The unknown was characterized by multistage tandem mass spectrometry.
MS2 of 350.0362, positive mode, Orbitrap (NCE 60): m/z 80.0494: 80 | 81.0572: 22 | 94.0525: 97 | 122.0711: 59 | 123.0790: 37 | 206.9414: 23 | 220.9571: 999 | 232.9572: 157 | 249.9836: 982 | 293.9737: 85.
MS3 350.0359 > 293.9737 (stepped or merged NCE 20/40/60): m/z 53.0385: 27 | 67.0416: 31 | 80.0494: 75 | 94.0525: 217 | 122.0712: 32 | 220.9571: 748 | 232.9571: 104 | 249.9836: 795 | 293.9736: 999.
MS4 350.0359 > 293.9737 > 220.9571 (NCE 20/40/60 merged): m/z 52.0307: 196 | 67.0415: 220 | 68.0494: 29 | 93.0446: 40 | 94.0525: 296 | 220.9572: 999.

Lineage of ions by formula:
C11H17IN3O2+ -(C4H8)-> C7H9IN3O2+ -(C2H3NO2)-> C5H6IN2+
Precursor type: [M+H]+
From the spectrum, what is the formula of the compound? C11H16IN3O2
Connectivity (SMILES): CC(C)(C)OC(=O)N1CCc2nc(I)[nH]c2C1
